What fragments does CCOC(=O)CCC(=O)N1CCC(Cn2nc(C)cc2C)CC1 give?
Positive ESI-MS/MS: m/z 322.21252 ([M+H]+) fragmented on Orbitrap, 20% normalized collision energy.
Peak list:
strong, > 30 %	322.21230 [C17H28N3O3+] 276.17067 [C15H22N3O2+]
medium, 5–30 %	194.16515 [C11H20N3+] 98.09637 [C6H12N+]
weak, ≤ 5 %	177.13862 [C11H17N2+] 129.05457 [C6H9O3+]
